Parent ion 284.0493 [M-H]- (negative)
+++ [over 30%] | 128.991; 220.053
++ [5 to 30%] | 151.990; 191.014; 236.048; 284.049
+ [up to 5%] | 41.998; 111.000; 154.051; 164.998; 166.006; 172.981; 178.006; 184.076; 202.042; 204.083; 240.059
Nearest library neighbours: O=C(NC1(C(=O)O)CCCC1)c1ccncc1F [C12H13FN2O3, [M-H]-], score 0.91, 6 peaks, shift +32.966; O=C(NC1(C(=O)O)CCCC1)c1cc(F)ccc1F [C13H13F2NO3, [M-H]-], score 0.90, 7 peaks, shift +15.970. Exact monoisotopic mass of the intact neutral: 285.0568. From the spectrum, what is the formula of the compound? C13H13ClFNO3. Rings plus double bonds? 7. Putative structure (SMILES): O=C(NC1(C(=O)O)CCCC1)c1cc(Cl)ccc1F. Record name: 1-(5-chloro-2-fluorobenzamido)cyclopentane-1-carboxylic acid. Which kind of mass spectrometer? Orbitrap ID-X. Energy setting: NCE 30%.
